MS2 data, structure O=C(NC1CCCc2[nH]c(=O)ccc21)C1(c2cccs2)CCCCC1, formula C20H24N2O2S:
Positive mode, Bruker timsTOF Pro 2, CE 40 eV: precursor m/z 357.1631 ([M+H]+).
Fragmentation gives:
(97.0111, 27) [C5H5S+]; (103.0546, 41); (120.0811, 24) [C8H10N+]; (130.0656, 108) [C9H8N+]; (131.0494, 39) [C9H7O+]; (148.0760, 999) [C9H10NO+]; (165.0737, 54) [C10H13S+]; (191.0818, 53) [C10H11N2O2+]
